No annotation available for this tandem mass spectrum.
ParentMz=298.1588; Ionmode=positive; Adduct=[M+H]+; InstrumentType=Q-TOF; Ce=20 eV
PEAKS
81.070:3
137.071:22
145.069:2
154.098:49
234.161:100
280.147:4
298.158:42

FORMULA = C14H23N3O2S
NAME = N-(3-methanesulfinylcyclohexyl)-1-(propan-2-yl)-1H-pyrazole-3-carboxamide
SMILES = CC(C)n1ccc(C(=O)NC2CCCC(S(C)=O)C2)n1
